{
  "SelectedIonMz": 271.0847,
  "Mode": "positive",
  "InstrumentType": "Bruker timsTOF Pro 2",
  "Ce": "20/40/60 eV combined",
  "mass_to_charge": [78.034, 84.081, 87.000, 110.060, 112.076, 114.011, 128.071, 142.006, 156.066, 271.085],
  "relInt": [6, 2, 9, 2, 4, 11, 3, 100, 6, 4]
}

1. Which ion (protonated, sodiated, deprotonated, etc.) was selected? [M+H]+
2. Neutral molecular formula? C12H15ClN2O3
3. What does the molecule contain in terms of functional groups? carboxylic acid, amide, piperidine, aryl chloride
4. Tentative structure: Cn1cc(Cl)cc1C(=O)N1CCC(C(=O)O)CC1
